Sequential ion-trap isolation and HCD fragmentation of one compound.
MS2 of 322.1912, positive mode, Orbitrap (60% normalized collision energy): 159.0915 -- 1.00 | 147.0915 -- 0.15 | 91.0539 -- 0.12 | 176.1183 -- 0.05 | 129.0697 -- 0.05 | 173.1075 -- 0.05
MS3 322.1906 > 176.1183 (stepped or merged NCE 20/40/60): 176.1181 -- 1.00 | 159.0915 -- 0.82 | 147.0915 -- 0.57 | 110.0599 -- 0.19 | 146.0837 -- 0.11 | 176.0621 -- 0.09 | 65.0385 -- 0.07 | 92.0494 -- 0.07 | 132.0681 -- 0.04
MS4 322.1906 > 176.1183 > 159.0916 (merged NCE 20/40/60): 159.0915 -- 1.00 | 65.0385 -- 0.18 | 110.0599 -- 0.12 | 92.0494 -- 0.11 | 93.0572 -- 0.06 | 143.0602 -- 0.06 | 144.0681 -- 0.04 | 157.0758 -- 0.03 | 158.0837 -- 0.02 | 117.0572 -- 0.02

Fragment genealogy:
C20H24N3O+ -(C10H10O)-> C10H14N3+ -(H3N)-> C10H11N2+
Question: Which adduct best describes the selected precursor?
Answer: [M+H]+
Question: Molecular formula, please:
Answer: C20H23N3O
Question: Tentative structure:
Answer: Cc1cccn2cc(CCNC(=O)CCCc3ccccc3)nc12
